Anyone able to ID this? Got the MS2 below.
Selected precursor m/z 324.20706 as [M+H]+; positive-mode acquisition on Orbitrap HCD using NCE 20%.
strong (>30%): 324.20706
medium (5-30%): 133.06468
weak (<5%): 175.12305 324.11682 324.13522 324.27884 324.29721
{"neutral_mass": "323.1998", "formula": "C20H25N3O", "groups": "amide; benzene ring; pyridine; piperidine", "smiles": "Cc1ccc(C)c(C(=O)NCC2CCN(c3ccncc3)CC2)c1"}
